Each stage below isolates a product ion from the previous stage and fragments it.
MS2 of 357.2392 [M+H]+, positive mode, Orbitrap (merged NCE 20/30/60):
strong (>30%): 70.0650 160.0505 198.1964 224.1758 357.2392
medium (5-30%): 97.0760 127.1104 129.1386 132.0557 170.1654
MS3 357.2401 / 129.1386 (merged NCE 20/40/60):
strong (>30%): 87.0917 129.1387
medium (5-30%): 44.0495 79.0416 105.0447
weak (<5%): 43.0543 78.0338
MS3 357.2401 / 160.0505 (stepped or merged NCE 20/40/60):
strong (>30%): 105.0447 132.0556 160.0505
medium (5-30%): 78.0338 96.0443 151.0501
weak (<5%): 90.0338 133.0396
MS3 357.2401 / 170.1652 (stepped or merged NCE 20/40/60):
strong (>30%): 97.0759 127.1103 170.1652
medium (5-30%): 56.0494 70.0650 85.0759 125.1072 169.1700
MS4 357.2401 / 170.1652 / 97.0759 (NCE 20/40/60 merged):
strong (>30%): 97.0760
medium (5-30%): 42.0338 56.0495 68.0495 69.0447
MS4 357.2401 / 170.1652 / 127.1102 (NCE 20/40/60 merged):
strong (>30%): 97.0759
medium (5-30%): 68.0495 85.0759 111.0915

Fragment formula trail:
C19H29N6O+, minus C12H12N4O gives C7H17N2+
C19H29N6O+, minus C11H23N3 gives C8H6N3O+
C19H29N6O+, minus C10H9N3O gives C9H20N3+, minus C4H11N gives C5H9N2+
C19H29N6O+, minus C10H9N3O gives C9H20N3+, minus C3H7 gives C6H13N3+
formula	C19H28N6O
smiles	CC(C)N1CCN(C2CCN(C(=O)Nc3cnn4ccccc34)C2)CC1
